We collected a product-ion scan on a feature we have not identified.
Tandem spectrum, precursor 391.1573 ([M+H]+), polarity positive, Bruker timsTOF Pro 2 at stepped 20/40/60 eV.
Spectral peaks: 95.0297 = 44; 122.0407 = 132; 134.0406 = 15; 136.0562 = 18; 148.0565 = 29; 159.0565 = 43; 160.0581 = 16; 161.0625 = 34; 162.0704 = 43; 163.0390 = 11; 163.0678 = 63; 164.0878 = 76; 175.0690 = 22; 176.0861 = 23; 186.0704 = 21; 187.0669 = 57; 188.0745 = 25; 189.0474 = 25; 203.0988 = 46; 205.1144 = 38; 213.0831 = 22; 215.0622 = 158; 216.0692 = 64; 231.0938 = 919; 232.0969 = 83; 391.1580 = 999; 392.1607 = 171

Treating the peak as [M+H]+ leaves a neutral of 391.1573 - 1.0073 = 390.1500 Da.
Elemental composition C22H19FN4O2 (+2.1 ppm, RDBE 15), picked from 125 formulas within 10 ppm.
Major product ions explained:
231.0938 C13H12FN2O+, loss of C9H8N2O
215.0622 C12H8FN2O+, loss of C10H12N2O
205.1144 C12H14FN2+, loss of C10H6N2O2
203.0988 C12H12FN2+, loss of C10H8N2O2
187.0669 C11H8FN2+, loss of C11H12N2O2
163.0678 C9H8FN2+, loss of C13H12N2O2
95.0297 C6H4F+, loss of C16H16N4O2
Candidate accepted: CC(C)c1c(C(=O)Nc2ccc(-c3cnco3)cc2)cnn1-c1ccc(F)cc1, C22H19FN4O2.
